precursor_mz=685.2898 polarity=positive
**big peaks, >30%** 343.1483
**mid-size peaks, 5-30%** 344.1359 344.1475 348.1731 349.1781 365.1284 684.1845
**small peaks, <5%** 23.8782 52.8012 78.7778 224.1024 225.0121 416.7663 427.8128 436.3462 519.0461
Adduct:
[2M+H]+
Formula:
C14H17F3N6O
Instrument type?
Bruker timsTOF Pro 2
Which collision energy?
20 eV
CCS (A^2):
233.3
